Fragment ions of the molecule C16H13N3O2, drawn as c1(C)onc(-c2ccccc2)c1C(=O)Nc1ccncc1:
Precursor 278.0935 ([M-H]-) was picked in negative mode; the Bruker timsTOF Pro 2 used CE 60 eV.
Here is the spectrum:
# Product m/z  I(rel)  ion
66.000  4
78.036  8  C5H4N-
82.030  71  C4H4NO-
93.046  100  C5H5N2-
101.039  3
103.055  2
114.035  2  C8H4N-
115.042  50  C8H5N-
157.052  2  C10H7NO-
